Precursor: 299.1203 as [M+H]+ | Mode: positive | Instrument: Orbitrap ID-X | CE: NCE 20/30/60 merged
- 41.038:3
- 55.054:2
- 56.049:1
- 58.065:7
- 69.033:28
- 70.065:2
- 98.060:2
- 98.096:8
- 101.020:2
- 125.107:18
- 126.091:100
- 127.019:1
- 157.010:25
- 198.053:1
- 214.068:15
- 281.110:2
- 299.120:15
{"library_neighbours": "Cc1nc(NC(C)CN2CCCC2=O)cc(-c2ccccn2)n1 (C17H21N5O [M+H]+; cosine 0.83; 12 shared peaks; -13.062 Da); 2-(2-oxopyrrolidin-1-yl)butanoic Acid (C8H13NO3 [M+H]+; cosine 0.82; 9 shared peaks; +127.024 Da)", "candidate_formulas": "C14H16F2N2O3 (+0.4 ppm), C11H21Cl2FN4 (+1.0 ppm), C12H18F4N2S (+1.1 ppm); 20 CHNOPSFCl formulas within 5 ppm", "formula": "C14H16F2N2O3", "precursor_ion": "C14H17F2N2O3+", "fragments": "157.010 C7H3F2O2+; 126.091 C7H12NO+; 69.033 C4H5O+", "smiles": "CC(CN1CCCC1=O)NC(=O)c1c(F)ccc(O)c1F"}
